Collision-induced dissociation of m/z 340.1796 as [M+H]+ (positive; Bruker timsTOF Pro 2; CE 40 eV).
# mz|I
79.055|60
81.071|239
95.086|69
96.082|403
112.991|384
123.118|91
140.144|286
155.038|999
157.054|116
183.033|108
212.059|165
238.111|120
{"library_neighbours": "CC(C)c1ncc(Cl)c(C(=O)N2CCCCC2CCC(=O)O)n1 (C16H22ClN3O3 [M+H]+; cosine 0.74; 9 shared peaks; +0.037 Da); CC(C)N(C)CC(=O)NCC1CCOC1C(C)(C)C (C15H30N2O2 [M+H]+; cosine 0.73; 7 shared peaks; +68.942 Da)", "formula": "C17H26ClN3O2", "precursor_ion": "C17H27ClN3O2+", "smiles": "C(C(C)C)C1(CO)CCCN1C(=O)c1nc(C(C)C)ncc1Cl"}
